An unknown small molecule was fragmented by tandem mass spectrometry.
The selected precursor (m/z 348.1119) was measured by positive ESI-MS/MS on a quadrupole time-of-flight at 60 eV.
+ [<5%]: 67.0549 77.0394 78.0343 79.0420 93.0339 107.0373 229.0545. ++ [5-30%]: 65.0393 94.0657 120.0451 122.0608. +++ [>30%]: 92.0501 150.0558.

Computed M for [M+H]+: 348.1119 - 1.0073 = 347.1046
formula_candidates=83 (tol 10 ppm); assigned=C17H18ClN3O3; error=+2.7 ppm; rdbe=10
Interpreting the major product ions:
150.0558 C8H8NO2+, loss of C9H11ClN2O
122.0608 C7H8NO+, loss of C10H11ClN2O2
120.0451 C7H6NO+, loss of C10H13ClN2O2
94.0657 C6H8N+, loss of C11H11ClN2O3
92.0501 C6H6N+, loss of C11H13ClN2O3
Candidate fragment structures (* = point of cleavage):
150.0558 *C(=O)c1ccc(C)n(C)c1=O
122.0608 *c1ccc(C)n(C)c1=O
120.0451 *c1ccc(C)n(C)c1=O
Output: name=N-[4-chloro-3-(dimethylcarbamoyl)phenyl]-1,6-dimethyl-2-oxo-1,2-dihydropyridine-3-carboxamide; formula=C17H18ClN3O3; smiles=Cc1ccc(C(=O)Nc2ccc(Cl)c(C(=O)N(C)C)c2)c(=O)n1C
